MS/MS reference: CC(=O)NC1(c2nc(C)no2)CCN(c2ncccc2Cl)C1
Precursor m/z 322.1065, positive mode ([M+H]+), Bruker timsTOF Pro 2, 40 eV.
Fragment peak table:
ProductMz	Abund
83.0242	17
110.0605	6
129.0217	8
141.0220	38
160.0876	14
167.0376	7
169.0530	14
179.0375	75
196.0642	100
207.0329	14
238.0744	6
263.0699	9
Ion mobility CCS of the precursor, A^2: 170.4
